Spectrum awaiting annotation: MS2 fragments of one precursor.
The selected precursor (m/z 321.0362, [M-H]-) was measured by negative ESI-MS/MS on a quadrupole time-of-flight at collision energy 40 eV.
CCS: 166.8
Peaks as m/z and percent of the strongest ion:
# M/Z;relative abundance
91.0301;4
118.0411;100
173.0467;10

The [M-H]- assignment implies a neutral mass of 321.0362 + 1.0073 = 322.0435 Da.
Considering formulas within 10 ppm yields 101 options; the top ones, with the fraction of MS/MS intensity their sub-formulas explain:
C14H9ClF2N4O +0.6 ppm, 100%
C13H10N2O8 -0.7 ppm, 100%
C9H6F4N6O3 -0.9 ppm, 100%
C9H7ClN10O2 -2.2 ppm, 100%
In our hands C14H9ClF2N4O and C13H10N2O8 covered the product ions equally; we went with C14H9ClF2N4O (+0.6 ppm, RDBE 11).
Interpretation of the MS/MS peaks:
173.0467 C8H5N4O-, loss of C6H3ClF2
118.0411 C6H4N3-, loss of C8H4ClF2NO
Output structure O=C(NCc1nnc2ccccn12)c1cc(F)c(F)cc1Cl, formula C14H9ClF2N4O.
